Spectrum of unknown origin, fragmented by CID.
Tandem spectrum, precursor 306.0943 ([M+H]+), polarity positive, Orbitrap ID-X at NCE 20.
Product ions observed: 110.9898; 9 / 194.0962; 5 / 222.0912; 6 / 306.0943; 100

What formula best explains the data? C19H15NOS. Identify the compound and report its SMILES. O=C(c1cccs1)N1c2ccccc2CCc2ccccc21.
